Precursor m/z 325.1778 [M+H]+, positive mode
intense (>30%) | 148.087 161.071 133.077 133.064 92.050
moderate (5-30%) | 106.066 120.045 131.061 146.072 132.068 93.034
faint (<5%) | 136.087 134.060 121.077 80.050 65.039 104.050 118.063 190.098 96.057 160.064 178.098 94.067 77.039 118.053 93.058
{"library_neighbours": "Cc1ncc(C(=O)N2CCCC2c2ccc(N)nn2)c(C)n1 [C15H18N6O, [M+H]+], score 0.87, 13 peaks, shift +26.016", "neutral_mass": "324.1699", "formula": "C17H20N6O", "fragments": "161.071 C9H9N2O+; 148.087 C8H10N3+; 146.072 C8H8N3+; 133.077 C8H9N2+; 131.061 C8H7N2+", "rdbe": "11", "smiles": "Cc1ncc(C(=O)N2CCCC2c2ccc(N)nn2)c(C2CC2)n1", "name": "6-[1-(4-cyclopropyl-2-methylpyrimidine-5-carbonyl)pyrrolidin-2-yl]pyridazin-3-amine", "instrument": "Bruker timsTOF Pro 2", "collision_energy": "40 eV", "ccs": "182.2"}
